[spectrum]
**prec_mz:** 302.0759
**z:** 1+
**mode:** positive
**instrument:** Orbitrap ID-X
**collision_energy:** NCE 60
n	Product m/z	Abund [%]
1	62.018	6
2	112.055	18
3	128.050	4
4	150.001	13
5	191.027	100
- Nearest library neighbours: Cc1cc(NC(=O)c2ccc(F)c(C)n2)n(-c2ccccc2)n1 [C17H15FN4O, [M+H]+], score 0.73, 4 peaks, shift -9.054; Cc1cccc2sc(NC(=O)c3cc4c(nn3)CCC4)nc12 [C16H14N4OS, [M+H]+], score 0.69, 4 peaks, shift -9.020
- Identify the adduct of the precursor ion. [M+H]+
- exact_mass_neutral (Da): 301.0685
- Which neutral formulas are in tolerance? C15H12FN3OS (+0.4 ppm), C9H12ClN7O3 (-1.3 ppm), C12H10F3N3O3 (+4.0 ppm); 21 CHNOPSFCl formulas within 5 ppm
- What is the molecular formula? C15H12FN3OS
- Assign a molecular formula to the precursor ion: C15H13FN3OS+
- Which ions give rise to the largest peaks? 191.027 C9H7N2OS+; 112.055 C6H7FN+
- Please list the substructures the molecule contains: amide, benzene ring, pyridine, thiazole, aryl fluoride
- Enter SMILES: Cc1nc2cc(NC(=O)c3ncc(F)cc3C)ccc2s1
